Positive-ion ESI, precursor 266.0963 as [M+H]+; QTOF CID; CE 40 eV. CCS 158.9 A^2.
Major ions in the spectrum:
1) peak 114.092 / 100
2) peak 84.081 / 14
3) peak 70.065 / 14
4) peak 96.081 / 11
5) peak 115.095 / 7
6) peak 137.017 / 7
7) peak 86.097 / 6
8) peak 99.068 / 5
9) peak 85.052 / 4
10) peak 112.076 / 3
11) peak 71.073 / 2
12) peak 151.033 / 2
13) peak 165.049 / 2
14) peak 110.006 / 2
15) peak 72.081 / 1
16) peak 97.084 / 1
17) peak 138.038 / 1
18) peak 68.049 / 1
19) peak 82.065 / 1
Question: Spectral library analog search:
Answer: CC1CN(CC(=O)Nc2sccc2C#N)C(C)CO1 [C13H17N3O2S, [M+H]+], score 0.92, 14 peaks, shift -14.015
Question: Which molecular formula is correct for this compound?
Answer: C12H15N3O2S
Question: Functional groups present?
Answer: amide, tertiary amine, nitrile, morpholine, thiophene
Question: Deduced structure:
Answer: CC1CN(CC(=O)Nc2sccc2C#N)CCO1
